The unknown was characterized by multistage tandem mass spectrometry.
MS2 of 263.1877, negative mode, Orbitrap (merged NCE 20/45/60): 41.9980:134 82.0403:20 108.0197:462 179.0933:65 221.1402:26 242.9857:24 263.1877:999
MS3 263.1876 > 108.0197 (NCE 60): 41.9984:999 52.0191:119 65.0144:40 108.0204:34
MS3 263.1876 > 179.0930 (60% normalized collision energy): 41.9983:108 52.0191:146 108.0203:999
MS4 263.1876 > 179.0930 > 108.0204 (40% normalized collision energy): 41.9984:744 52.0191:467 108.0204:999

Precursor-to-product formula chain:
C14H23N4O- -(C10H21N)-> C4H2N3O-
C14H23N4O- -(C6H12)-> C8H11N4O- -(C4H9N)-> C4H2N3O-
Q: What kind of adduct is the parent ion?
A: [M-H]-
Q: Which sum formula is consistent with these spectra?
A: C14H24N4O
Q: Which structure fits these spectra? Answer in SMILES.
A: CC(C)CC(C)n1nccc1NC(=O)N1CC(C)C1
